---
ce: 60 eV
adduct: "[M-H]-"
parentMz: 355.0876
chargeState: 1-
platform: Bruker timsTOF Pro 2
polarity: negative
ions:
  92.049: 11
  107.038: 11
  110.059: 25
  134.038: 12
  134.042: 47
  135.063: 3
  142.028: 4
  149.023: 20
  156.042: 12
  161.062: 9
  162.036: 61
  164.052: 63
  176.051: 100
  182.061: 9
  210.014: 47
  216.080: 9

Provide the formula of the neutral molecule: C16H18ClFN2O4. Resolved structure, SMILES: CNC(=O)C1CCC(C(=O)O)N(C(=O)c2cc(C)c(F)cc2Cl)C1. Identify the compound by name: (2S,5S)-1-(2-chloro-4-fluoro-5-methylbenzoyl)-5-(methylcarbamoyl)piperidine-2-carboxylic acid.
